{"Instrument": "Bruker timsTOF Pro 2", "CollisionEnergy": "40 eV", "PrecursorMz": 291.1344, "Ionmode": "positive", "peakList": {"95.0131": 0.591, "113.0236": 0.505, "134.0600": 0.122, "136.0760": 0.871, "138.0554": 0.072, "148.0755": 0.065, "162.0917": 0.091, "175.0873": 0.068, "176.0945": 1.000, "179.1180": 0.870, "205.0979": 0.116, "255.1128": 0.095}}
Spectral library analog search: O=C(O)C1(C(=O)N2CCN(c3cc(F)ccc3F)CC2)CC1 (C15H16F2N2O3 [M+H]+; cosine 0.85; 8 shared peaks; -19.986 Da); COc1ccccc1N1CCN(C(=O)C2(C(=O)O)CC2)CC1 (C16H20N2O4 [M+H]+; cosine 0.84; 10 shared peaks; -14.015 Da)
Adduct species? [M+H]+
Molecular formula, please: C15H18N2O4
Ion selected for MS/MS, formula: C15H19N2O4+
Predicted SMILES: O=C(O)C1(C(=O)N2CCN(c3cccc(O)c3)CC2)CC1
